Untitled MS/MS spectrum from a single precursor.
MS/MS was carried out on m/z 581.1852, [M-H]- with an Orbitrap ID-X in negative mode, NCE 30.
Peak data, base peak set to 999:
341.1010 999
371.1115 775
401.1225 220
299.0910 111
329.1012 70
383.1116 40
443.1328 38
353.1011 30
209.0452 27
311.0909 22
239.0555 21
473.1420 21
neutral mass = 582.1949
precursor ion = C27H33O14-
fragments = 401.1225 C21H21O8-; 371.1115 C20H19O7-; 341.1010 C19H17O6-; 329.1012 C18H17O6-; 299.0910 C17H15O5-
neutral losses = C6H12O6 (a hexose) to 401.1225
formula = C27H34O14
rdbe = 11
class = Linear 1,3-diarylpropanoids / Chalcones and dihydrochalcones
groups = ketone, phenol, alcohol, benzene ring
smiles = O=C(CCc1ccccc1)c1c(O)c(C2OC(CO)C(O)C(O)C2O)c(O)c(C2OC(CO)C(O)C(O)C2O)c1O
